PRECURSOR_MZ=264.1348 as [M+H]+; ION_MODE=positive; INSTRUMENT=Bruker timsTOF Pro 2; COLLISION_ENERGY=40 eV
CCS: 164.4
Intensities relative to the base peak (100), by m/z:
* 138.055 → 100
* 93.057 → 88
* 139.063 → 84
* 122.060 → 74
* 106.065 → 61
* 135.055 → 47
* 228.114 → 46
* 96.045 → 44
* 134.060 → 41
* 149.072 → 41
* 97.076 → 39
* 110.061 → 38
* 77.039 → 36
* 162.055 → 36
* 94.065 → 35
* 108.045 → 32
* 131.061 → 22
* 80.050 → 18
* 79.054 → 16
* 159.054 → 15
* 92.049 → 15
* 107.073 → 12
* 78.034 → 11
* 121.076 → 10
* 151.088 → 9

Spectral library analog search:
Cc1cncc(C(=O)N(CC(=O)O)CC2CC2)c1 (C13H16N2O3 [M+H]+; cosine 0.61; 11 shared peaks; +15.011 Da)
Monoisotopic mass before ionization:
263.1270
Which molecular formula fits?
C13H17N3O3
Product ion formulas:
139.063 C7H9NO2+, 138.055 C7H8NO2+, 93.057 C6H7N+
Tentative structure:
Cc1ccc(OCc2nnc(C(C)C)o2)c(CO)n1
